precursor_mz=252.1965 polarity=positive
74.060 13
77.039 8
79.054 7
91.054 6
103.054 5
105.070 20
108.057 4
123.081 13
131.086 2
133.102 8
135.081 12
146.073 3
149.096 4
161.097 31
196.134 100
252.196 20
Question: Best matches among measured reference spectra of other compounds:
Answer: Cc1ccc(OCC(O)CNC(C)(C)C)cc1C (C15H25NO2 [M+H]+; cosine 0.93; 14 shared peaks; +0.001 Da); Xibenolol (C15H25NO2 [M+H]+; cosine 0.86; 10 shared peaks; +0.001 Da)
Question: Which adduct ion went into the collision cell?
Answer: [M+H]+
Question: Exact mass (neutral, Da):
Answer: 251.1885
Question: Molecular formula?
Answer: C15H25NO2
Question: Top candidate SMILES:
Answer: CC(C)(C)NCC(O)COc1cc(C)cc(C)c1
Question: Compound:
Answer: 1-(tert-butylamino)-3-(3,5-dimethylphenoxy)propan-2-ol
Question: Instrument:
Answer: Bruker timsTOF Pro 2
Question: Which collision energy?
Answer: 20/40/60 eV combined
Question: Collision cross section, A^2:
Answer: 165.9
